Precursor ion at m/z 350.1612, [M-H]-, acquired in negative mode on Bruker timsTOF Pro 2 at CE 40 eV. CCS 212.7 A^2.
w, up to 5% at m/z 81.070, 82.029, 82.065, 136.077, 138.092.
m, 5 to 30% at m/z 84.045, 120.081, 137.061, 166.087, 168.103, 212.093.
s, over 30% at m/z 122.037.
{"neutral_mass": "351.1682", "precursor_ion": "C18H24NO6-", "fragments": "212.093 C10H14NO4-; 168.103 C9H14NO2-; 166.087 C9H12NO2-; 137.061 C8H9O2-; 122.037 C7H6O2-; 120.081 C8H10N-; 84.045 C4H6NO-", "formula": "C18H25NO6", "rdbe": "7", "groups": "carboxylic acid; amide; methoxy; benzene ring", "smiles": "COc1cc(C)ccc1OCCC(=O)N(CC(=O)O)C1CCOCC1"}
